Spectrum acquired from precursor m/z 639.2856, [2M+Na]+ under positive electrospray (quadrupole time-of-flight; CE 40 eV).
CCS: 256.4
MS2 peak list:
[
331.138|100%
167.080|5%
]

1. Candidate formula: C14H20N4O4
2. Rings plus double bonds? 7
3. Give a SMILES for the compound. COc1ccc(NC(=O)NCC(=O)N2CCOCC2)c(C)n1
